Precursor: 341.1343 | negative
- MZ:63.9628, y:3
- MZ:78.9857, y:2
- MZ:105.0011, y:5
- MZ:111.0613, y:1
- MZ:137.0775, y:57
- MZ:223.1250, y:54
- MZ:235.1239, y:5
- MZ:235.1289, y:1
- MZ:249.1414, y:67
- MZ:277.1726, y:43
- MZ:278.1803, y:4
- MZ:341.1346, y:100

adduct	[M-H]-
formula	C16H23FN2O3S
precursor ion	C16H22FN2O3S-
fragments	277.1726 C16H22FN2O-; 249.1414 C14H18FN2O-; 223.1250 C12H16FN2O-; 137.0775 C9H10F-; 105.0011 C3H5O2S-
smiles	CCC(C(=O)NCCN1CCS(=O)(=O)CC1)c1ccc(F)cc1
instrument	Bruker timsTOF Pro 2
collision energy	20 eV
ccs	178.2
